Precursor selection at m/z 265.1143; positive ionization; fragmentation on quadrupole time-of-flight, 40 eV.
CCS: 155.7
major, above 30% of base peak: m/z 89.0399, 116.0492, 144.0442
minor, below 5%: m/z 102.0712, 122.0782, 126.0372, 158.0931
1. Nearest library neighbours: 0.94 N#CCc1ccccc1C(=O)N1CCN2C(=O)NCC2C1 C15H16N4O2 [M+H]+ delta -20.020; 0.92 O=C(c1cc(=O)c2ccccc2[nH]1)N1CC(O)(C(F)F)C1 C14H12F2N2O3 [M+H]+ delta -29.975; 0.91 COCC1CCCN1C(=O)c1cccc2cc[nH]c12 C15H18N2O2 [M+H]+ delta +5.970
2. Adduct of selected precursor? [M+H]+
3. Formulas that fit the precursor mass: C14H14F2N2O (-1.5 ppm), C11H15F3N2O2 (-5.8 ppm), C12H16N4OS (+9.6 ppm); 20 CHNOPSFCl formulas within 10 ppm
4. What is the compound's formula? C14H14F2N2O
5. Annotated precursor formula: C14H15F2N2O+
6. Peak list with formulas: 126.0372 C6H5FNO+; 122.0782 C5H10F2N+
7. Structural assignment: O=C(c1cc2ccccc2[nH]1)N(CC(F)F)C1CC1
8. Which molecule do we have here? N-cyclopropyl-N-(2,2-difluoroethyl)-1H-indole-2-carboxamide
